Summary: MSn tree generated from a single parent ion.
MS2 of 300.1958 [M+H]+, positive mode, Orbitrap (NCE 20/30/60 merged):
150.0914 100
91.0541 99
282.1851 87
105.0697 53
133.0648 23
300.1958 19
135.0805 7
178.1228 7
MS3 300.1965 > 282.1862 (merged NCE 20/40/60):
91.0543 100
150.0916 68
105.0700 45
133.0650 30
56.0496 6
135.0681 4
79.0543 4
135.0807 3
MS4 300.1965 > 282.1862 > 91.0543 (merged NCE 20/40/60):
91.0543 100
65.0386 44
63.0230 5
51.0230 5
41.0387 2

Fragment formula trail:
C19H26NO2+ -(H2O)-> C19H24NO+ -(C12H17NO)-> C7H7+
FORMULA	C19H25NO2
CLASS	Phenylpropanes
SMILES	CC(CCc1ccccc1)NC(C)C(O)c1ccc(O)cc1
NAME	Lopac-N-153
